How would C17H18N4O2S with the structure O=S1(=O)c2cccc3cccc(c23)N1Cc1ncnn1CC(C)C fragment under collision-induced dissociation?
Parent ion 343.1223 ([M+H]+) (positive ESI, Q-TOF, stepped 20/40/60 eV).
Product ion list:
strong (>30%): 343.123 287.060
medium (5-30%): 84.056 127.055 154.066 218.027 196.087 83.048
